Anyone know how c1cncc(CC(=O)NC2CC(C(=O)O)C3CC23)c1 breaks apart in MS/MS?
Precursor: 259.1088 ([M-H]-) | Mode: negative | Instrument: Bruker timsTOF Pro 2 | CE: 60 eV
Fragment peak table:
140.0719 999
118.0304 77
92.0516 465
